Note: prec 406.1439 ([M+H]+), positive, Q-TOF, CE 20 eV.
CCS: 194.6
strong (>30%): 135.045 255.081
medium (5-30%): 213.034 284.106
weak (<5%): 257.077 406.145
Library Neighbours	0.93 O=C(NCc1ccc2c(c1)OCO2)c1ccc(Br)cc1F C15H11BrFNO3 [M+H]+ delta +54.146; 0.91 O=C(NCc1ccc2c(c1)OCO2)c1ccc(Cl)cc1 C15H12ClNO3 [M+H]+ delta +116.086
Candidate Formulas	C14H26F2NO8P (+0.5 ppm), C11H23Cl2F2N9O (-1.1 ppm), C19H23N3O5S (+1.9 ppm), C17H20FN7O2S (-4.2 ppm), C13H21FN7O5P (+10.0 ppm); 143 CHNOPSFCl formulas within 10 ppm
Formula	C19H23N3O5S
Fragments	284.106 C12H18N3O3S+, 135.045 C8H7O2+
Diagnostic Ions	135.045 = methylenedioxybenzyl or methoxybenzoyl
Groups	sulfonamide; urea; benzene ring
Smiles	CC(C)NS(=O)(=O)c1cccc(CNC(=O)NCc2ccc3c(c2)OCO3)c1
